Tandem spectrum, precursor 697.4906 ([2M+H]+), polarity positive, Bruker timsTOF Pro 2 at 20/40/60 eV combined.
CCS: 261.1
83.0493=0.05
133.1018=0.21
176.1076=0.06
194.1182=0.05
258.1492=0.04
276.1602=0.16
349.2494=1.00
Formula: C20H32N2O3
Smiles: CCN(CC)Cc1ccc(C(=O)NCC2CCC3(CCCCC3)O2)o1
